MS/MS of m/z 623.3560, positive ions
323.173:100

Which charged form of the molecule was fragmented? [2M+Na]+
Determine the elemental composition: C18H24N2O2
Exercise: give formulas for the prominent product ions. 323.173 C18H24N2NaO2+
Instrument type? Bruker timsTOF Pro 2
Collision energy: 40 eV
CCS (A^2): 251.5
